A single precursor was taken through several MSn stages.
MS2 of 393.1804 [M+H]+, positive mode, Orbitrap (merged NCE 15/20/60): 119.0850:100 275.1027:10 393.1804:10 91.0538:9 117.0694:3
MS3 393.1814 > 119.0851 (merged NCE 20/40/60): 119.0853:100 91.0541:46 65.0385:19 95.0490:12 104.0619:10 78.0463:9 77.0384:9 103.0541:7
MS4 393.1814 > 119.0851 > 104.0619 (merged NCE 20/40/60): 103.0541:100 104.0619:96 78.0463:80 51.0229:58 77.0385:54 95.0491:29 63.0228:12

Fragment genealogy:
C23H25N2O4+ -(C14H14N2O4)-> C9H11+ -(CH3)-> C8H8+
Formula: C23H24N2O4
Smiles: CCOC(=O)c1nn(-c2ccccc2C)c(=O)cc1OCc1cc(C)ccc1C
